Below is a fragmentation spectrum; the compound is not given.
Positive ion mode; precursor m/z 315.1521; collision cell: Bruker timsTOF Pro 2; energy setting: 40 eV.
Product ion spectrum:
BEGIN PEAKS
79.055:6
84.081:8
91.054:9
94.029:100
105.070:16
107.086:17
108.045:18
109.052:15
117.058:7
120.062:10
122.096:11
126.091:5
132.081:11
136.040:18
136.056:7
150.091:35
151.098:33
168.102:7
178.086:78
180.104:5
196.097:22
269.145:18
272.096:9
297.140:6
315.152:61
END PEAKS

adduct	[M+H]+
formula	C15H20F2N2O3
smiles	CC(C)Cc1cc(C(=O)N2CC(F)(F)CC2CO)cc(O)n1
